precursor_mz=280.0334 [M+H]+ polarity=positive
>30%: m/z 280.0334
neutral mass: 279.0259
formula: C13H14BrNO
instrument: Orbitrap ID-X
collision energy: NCE 20%
